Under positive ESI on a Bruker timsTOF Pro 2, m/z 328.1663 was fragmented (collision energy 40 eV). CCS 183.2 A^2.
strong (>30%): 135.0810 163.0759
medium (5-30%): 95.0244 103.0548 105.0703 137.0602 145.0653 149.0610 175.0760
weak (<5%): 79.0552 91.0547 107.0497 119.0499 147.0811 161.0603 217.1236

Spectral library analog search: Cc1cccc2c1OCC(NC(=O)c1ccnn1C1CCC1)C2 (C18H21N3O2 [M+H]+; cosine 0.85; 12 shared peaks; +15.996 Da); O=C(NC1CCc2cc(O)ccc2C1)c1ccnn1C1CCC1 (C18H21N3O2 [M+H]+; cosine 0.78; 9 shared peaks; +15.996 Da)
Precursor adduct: [M+H]+
Elemental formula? C18H21N3O3
Which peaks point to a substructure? 107.0497 = hydroxybenzyl; 91.0547 = benzyl/tropylium
How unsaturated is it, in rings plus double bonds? 10
Present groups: amide; methoxy; benzene ring; pyrazole
Proper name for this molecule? 1-cyclobutyl-N-(7-methoxy-3,4-dihydro-2H-1-benzopyran-3-yl)-1H-pyrazole-5-carboxamide
Putative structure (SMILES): COc1ccc2c(c1)OCC(NC(=O)c1ccnn1C1CCC1)C2
